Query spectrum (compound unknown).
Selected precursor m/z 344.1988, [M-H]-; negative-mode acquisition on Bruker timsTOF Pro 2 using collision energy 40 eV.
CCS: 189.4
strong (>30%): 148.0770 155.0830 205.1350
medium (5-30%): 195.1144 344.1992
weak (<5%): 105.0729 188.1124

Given [M-H]-, one obtains M = 344.1988 + 1.0073 = 345.2061 Da.
Searched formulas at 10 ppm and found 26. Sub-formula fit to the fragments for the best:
C16H28FN3O4 -0.9 ppm, 99%
C19H27N3O3 +2.4 ppm, 99%
C13H28N7O2P +5.4 ppm, 99%
C12H24FN9O2 +6.9 ppm, 99%
Tied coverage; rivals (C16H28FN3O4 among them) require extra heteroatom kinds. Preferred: C19H27N3O3, +2.4 ppm, RDBE 8.
Formulas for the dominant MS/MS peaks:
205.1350 C12H17N2O-, loss of C7H9NO2
195.1144 C10H15N2O2-, loss of C9H11NO
155.0830 C7H11N2O2-, loss of C12H15NO
148.0770 C9H10NO-, loss of C10H16N2O2
Observed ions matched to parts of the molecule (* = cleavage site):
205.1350 *NCC(C)NC(=O)c1ccc(CC)cc1
195.1144 *C(C)CNC(=O)C1CCCC(=O)N1C
155.0830 *NC(=O)C1CCCC(=O)N1C
148.0770 *NC(=O)c1ccc(CC)cc1
The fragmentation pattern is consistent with CCc1ccc(C(=O)NC(C)CNC(=O)C2CCCC(=O)N2C)cc1, formula C19H27N3O3.
